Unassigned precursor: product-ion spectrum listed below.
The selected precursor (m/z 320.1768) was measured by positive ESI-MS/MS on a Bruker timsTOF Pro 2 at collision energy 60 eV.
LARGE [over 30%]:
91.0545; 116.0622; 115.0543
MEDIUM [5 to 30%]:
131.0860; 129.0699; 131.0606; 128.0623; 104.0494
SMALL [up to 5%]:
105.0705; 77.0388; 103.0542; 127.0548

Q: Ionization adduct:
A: [M+H]+
Q: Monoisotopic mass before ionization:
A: 319.1685
Q: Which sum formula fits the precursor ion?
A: C20H22N3O+
Q: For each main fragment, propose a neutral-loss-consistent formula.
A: 131.0860 C10H11+, 129.0699 C10H9+, 116.0622 C9H8+, 115.0543 C9H7+, 91.0545 C7H7+
Q: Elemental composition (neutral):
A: C20H21N3O
Q: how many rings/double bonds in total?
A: 12
Q: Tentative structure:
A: c12ccccc1[nH]c(CN(C)C(=O)C1(c3cccc(C)c3)CC1)n2
